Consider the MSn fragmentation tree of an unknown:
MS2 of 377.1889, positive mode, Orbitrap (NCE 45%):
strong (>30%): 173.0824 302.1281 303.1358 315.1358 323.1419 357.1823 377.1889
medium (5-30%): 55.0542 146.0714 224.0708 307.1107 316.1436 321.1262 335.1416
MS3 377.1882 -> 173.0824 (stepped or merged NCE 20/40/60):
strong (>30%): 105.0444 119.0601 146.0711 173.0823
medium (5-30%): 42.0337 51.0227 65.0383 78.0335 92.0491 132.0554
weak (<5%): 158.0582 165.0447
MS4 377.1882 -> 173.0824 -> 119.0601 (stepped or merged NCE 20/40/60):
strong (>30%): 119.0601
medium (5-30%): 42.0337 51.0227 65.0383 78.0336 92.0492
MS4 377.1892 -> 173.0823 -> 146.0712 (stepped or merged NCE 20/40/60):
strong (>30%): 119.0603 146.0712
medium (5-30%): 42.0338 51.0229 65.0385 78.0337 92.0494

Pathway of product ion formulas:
C21H22FN6+ -(C12H13FN2)-> C9H9N4+ -(C2H2N2)-> C7H7N2+
C21H22FN6+ -(C12H13FN2)-> C9H9N4+ -(CHN)-> C8H8N3+
{"adduct": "[M+H]+", "formula": "C21H21FN6", "smiles": "Cc1c(F)c(Nc2ccc(-c3cn(C)cn3)cn2)cc2c1ncn2CC1CC1"}
